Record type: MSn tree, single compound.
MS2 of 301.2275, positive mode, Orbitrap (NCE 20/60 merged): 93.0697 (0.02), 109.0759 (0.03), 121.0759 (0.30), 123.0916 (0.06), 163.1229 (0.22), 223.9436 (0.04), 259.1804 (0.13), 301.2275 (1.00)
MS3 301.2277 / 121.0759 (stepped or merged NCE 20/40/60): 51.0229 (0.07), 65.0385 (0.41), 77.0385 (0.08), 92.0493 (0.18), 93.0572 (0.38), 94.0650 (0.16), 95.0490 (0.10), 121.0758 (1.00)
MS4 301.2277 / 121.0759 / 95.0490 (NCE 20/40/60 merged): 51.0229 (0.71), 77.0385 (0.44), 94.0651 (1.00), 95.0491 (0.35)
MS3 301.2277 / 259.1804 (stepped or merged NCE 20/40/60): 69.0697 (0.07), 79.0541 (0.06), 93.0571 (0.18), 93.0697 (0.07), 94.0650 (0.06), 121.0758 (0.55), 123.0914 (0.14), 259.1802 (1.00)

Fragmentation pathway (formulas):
C19H29N2O+, minus C12H20O gives C7H9N2+
C19H29N2O+, minus C3H6 gives C16H23N2O+
Q: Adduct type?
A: [M+H]+
Q: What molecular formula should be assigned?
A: C19H28N2O
Q: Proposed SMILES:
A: O=C(CCC1CCCCC1)Nc1cccc(N2CCCC2)c1
